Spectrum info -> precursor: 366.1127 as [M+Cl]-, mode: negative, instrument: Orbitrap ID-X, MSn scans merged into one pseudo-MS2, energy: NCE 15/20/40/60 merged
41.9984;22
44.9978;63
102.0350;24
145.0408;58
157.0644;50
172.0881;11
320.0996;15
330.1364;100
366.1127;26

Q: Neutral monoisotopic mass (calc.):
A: 331.1433
Q: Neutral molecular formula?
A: C19H17N5O
Q: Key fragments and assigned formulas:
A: 330.1364 C19H16N5O-; 157.0644 C9H7N3-; 145.0408 C8H5N2O-; 102.0350 C7H4N-; 41.9984 CNO-
Q: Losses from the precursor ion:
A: ClH (hydrogen chloride) to 330.1364
Q: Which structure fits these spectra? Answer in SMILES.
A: Cn1c(CCNC(=O)c2cccc(C#N)c2)nnc1-c1ccccc1
